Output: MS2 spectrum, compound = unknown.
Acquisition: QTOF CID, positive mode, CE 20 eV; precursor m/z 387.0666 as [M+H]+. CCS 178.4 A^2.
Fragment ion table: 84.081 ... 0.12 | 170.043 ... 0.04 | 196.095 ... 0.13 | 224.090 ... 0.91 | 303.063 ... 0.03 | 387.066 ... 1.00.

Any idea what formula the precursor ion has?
C13H18F3N2O4S2+
Major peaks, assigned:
196.095 C8H13F3NO+; 84.081 C5H10N+
Write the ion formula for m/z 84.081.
C5H10N+
Which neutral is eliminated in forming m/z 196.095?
C5H5NO3S2
Are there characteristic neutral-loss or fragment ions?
84.081 = tetrahydropyridinium (piperidine type)
Which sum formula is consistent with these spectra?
C13H17F3N2O4S2
SMILES:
O=C(COCC(F)(F)F)N1CCC(NS(=O)(=O)c2cccs2)CC1
Which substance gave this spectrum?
N-{1-[2-(2,2,2-trifluoroethoxy)acetyl]piperidin-4-yl}thiophene-2-sulfonamide
